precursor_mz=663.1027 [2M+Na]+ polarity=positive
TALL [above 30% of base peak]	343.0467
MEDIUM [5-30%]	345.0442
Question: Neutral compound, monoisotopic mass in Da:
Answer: 320.0564
Question: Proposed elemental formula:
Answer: C15H13ClN2O4
Question: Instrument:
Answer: Bruker timsTOF Pro 2
Question: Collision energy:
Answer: stepped 20/40/60 eV
Question: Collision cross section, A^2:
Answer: 241.9
